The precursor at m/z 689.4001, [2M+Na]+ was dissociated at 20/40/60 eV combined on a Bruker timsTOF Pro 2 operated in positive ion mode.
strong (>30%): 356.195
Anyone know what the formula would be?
C18H27N3O3
